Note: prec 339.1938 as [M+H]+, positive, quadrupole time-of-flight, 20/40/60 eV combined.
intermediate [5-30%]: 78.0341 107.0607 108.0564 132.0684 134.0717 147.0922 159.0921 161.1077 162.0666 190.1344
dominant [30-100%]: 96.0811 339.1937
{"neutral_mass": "338.1855", "precursor_ion": "C18H23N6O+", "fragments": "162.0666 C8H8N3O+; 147.0922 C9H11N2+; 96.0811 C6H10N+", "formula": "C18H22N6O", "rdbe": "11", "groups": "tertiary amine; pyridine; pyrrolidine; pyrazole", "smiles": "Cn1cc(-c2cc(CN3CCC(CNc4ccccn4)C3)on2)cn1"}
